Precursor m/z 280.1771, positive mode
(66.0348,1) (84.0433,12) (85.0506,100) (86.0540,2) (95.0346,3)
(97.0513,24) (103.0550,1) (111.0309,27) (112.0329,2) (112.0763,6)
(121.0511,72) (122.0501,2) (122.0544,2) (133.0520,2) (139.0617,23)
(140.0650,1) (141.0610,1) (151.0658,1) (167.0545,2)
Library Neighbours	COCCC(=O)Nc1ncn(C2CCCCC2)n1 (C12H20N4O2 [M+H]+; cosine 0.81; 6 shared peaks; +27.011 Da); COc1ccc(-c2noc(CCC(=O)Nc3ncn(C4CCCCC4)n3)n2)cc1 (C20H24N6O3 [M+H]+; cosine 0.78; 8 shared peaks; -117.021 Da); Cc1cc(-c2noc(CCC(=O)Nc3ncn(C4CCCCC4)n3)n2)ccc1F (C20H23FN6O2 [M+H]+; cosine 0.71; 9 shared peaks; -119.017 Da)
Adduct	[M+H]+
Candidate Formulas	C13H21N5O2 (+1.1 ppm), C11H26N3O3P (-4.9 ppm), C11H20F3N5 (+9.8 ppm); 8 CHNOPSFCl formulas within 10 ppm
Formula	C13H21N5O2
Precursor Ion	C13H22N5O2+
Fragments	139.0617 C5H7N4O+, 121.0511 C5H5N4+, 111.0309 C3H3N4O+, 97.0513 C3H5N4+, 85.0506 C2H5N4+
Smiles	CCN1CC(C(=O)Nc2ncnn2C(C)(C)C)CC1=O
Instrument	Bruker timsTOF Pro 2
Collision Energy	60 eV
Ccs	161.3
